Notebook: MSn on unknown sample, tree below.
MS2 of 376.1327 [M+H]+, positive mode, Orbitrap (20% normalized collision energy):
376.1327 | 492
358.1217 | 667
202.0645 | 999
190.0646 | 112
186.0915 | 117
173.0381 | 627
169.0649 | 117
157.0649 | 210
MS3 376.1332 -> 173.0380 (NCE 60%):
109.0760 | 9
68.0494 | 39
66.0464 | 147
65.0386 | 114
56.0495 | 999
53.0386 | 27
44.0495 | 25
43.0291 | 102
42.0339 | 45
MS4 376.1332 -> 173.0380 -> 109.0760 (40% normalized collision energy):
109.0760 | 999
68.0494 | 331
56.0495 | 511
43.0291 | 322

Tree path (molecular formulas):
C18H22N3O4S+ -(C12H13NO2)-> C6H9N2O2S+ -(O2S)-> C6H9N2+
What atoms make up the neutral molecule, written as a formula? C18H21N3O4S
Please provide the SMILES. Cc1nn(C)c(C)c1S(=O)(=O)N1CCC2(CC1)OC(=O)c1ccccc12
